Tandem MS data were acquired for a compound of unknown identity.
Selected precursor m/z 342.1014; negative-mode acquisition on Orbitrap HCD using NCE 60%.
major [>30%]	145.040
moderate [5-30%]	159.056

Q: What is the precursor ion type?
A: [M+Cl]-
Q: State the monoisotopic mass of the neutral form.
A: 307.1321
Q: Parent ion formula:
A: C18H17ClN3O2-
Q: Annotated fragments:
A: 159.056 C9H7N2O-, 145.040 C8H5N2O-
Q: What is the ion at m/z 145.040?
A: C8H5N2O-
Q: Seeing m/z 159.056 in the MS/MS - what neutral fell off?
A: C9H10ClNO
Q: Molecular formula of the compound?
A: C18H17N3O2
Q: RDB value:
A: 12
Q: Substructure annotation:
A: amide, benzene ring, pyrimidine
Q: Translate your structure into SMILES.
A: c1cc(C)c(NC(=O)Cn2cnc3ccccc3c2=O)cc1C
